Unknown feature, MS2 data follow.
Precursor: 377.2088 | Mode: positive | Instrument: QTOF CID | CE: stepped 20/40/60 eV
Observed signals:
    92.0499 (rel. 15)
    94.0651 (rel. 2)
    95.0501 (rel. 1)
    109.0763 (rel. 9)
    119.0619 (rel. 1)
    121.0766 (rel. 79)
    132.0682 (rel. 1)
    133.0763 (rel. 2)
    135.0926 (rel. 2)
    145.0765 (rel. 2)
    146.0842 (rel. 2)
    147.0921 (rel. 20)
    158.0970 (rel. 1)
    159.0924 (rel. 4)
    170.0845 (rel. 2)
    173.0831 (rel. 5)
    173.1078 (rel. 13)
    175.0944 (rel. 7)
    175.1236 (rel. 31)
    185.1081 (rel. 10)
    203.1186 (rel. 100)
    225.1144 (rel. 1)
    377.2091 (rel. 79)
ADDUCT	[M+H]+
FORMULA	C21H24N6O
SMILES	Cc1ccc(N2CCC(C(=O)Nc3ccc(-c4ncn(C)n4)cc3)CC2)nc1
